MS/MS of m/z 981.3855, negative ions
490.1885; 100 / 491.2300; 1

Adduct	[2M-H]-
Formula	C29H25N5O3
Instrument	Bruker timsTOF Pro 2
Collision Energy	60 eV
Ccs	285.8
